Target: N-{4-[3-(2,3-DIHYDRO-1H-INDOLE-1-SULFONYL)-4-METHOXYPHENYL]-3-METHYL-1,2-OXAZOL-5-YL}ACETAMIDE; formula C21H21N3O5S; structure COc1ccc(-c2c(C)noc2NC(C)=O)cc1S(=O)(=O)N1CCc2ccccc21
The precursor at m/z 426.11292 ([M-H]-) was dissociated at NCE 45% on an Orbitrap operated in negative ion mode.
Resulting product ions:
41.99800(3) CNO-
58.02933(3) C2H4NO-
102.03413(2) C7H4N-
123.00813(6)
130.06545(6)
131.03674(5)
144.04454(4)
158.06020(8)
173.07098(7) C10H9N2O-
196.00632(3) C8H6NO3S-
201.06592(5) C11H9N2O2-
204.02922(17)
214.07333(2)
215.08145(100) C12H11N2O2-
243.07636(99) C13H11N2O3-
273.04553(5)
301.04007(2)
